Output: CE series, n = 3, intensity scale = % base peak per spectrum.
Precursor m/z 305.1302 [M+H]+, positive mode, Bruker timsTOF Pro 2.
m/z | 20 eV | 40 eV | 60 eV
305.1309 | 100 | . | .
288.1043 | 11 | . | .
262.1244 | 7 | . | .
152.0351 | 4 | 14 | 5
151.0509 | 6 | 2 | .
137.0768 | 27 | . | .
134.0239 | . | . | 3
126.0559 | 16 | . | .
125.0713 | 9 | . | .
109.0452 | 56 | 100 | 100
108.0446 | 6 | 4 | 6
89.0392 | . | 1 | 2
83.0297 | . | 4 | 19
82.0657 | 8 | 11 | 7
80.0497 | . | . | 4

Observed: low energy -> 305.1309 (C16H18FN2O3+) base peak; high energy -> 109.0452 (C7H6F+) base peak.
Note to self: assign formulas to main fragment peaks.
288.1043 C16H15FNO3+; 152.0351 C7H6NO3+; 137.0768 C9H10F+; 109.0452 C7H6F+; 82.0657 C5H8N+
Molecular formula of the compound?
C16H17FN2O3
Top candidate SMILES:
Cn1cc(C(N)=O)cc1C(=O)OCCCc1ccc(F)cc1
